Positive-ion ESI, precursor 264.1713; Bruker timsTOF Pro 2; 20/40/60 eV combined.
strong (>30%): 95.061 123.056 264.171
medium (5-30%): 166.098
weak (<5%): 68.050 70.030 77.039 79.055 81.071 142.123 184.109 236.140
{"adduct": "[M+H]+", "formula": "C14H21N3O2", "smiles": "Cn1nccc1CC(=O)N1CCOCC1C1CCC1"}
